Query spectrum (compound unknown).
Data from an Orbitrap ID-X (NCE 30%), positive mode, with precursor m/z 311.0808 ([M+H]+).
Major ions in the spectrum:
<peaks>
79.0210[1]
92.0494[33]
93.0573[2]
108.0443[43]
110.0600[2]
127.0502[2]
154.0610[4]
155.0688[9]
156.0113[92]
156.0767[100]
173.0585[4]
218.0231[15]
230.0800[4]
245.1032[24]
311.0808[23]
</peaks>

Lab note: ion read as [M+H]+, so M = 311.0808 - 1.0073 = 310.0735 Da.
My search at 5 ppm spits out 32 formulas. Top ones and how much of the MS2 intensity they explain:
C12H14N4O4S -0.2 ppm, 100%
C10H8F2N8O2 -1.0 ppm, 92%
C9H15FN4O5S -3.9 ppm, 92%
With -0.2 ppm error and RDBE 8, C12H14N4O4S fits the fragments better than the alternatives.
Main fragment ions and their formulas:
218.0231 C6H8N3O4S+, loss of C6H7N
156.0767 C6H10N3O2+, loss of C6H5NO2S
156.0113 C6H6NO2S+, loss of C6H9N3O2
155.0688 C6H9N3O2+, loss of C6H6NO2S
92.0494 C6H6N+, loss of C6H9N3O4S
We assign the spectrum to sulfadimethoxine, formula C12H14N4O4S, SMILES N(c1cc(OC)nc(OC)n1)S(=O)(=O)c1ccc(N)cc1.
